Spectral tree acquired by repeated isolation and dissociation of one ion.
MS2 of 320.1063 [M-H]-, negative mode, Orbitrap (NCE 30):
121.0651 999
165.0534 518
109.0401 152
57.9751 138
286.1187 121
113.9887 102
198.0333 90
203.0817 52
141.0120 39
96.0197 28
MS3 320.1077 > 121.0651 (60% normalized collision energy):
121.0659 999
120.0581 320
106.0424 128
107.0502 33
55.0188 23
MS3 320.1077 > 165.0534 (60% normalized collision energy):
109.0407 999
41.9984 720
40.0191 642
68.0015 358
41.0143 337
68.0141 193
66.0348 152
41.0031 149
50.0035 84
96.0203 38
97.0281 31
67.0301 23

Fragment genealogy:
C15H18N3O3S- -(C7H9N3O2S)-> C8H9O-
Formula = C15H19N3O3S
Smiles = Cc1cccc(C)c1OCC(=O)NNC(=S)NC(=O)C1CC1
